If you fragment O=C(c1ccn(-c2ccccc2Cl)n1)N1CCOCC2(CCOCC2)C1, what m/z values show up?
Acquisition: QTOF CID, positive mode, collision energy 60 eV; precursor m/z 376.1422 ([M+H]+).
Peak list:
abundant | 142.053 205.017
less abundant | 114.034 115.041 141.045 150.011 204.033
low abundance | 111.000 138.011 170.048
